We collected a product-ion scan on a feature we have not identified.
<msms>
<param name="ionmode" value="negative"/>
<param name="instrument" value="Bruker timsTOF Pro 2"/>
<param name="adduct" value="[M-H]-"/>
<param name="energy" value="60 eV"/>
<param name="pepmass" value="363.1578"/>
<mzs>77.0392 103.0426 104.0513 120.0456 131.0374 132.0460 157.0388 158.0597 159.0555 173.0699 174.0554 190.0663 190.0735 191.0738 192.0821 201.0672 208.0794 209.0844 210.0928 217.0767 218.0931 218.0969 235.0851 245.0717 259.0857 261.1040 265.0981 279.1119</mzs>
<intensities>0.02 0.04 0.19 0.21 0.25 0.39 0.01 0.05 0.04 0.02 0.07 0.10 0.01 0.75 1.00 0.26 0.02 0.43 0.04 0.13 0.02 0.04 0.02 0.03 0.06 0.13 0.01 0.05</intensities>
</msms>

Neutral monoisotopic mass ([M-H]-): 363.1578 + 1.0073 = 364.1651 Da
Formula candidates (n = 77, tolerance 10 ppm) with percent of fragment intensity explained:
C10H22FN10O2P +0.5 ppm, 97%
C19H20N6O2 +0.8 ppm, 100%
C16H21FN6O3 -2.3 ppm, 92%
C11H24N8O4S +2.6 ppm, 88%
C14H21ClN10 +3.2 ppm, 92%
Final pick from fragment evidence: C19H20N6O2, at +0.8 ppm, RDBE 13.
Going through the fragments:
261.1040 C17H13N2O-, loss of C2H6N4O
201.0672 C11H9N2O2-, loss of C8H10N4
192.0821 C14H10N-, loss of C5H9N5O2
191.0738 C14H9N-, loss of C5H10N5O2
132.0460 C8H6NO-, loss of C11H13N5O
120.0456 C7H6NO-, loss of C12H13N5O
104.0513 C7H6N-, loss of C12H13N5O2
These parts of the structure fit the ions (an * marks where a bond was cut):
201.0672 *C(=O)Nc1cc(C(=O)NC(*)C)ccc1C
120.0456 *NC(=O)c1ccccc1
104.0513 *Nc1cc(*)ccc1C
Taken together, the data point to Cc1ccc(C(=O)NC(C)c2nnnn2C)cc1NC(=O)c1ccccc1 (C19H20N6O2).
Spatial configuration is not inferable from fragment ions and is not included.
